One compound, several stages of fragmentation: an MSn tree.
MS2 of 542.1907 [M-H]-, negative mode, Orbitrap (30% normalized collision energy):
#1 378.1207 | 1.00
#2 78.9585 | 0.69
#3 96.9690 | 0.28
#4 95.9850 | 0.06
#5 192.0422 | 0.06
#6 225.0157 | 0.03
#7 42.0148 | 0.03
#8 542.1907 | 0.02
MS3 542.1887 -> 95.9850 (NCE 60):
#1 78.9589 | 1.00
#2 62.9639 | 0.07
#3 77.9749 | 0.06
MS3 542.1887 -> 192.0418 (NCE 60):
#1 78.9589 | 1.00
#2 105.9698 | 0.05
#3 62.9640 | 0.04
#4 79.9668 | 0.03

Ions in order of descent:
C23H33N3O10P- -(C23H30N2O7)-> H3NO3P-
What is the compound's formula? C23H34N3O10P
Assigned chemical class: Carboxylic acids and derivatives / Amino acids, peptides, and analogues
Which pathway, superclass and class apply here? Amino acids and Peptides / Small peptides
Canonical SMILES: C1(O)C(OP(=O)(O)NC(CC(C)C)C(=O)NC(Cc2c[nH]c3ccccc23)C(=O)O)OC(C)C(O)C1O
Name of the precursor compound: phosphoramidon
Producing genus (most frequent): Streptomyces
